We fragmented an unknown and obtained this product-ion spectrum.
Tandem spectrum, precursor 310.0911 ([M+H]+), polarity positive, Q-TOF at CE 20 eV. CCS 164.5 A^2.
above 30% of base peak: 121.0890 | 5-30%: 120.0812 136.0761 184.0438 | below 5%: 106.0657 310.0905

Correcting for [M+H]+, the parent compound comes out at 310.0911 - 1.0073 = 309.0838 Da.
Within 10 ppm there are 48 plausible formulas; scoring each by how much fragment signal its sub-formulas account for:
C15H16FNO3S +1.1 ppm, 100%
C11H15N7S2 +2.5 ppm, 100%
C14H15NO7 -3.3 ppm, 100%
C16H9F2N5 +4.0 ppm, 100%
C10H11N7O5 +5.4 ppm, 100%
Candidates C15H16FNO3S and C11H15N7S2 share identical fragment coverage; final call C15H16FNO3S (+1.1 ppm, RDBE 8).
Identify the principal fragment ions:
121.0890 C8H11N+, loss of C7H6FO3S
120.0812 C8H10N+, loss of C7H7FO3S
Proposed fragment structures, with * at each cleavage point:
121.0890 *Nc1cc(C)cc(C)c1
120.0812 *Nc1cc(C)cc(C)c1
Structure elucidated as COc1ccc(F)cc1S(=O)(=O)Nc1cc(C)cc(C)c1; its formula is C15H16FNO3S.
